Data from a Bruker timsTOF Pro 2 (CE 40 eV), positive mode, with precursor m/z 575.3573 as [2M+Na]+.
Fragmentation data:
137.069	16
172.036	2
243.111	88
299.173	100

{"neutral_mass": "276.1838", "formula": "C16H24N2O2", "fragments": "299.173 C16H24N2NaO2+, 243.111 C12H16N2NaO2+, 137.069 C5H10N2NaO+", "smiles": "C=CCN(C)C(=O)NCc1ccccc1OC(C)(C)C"}
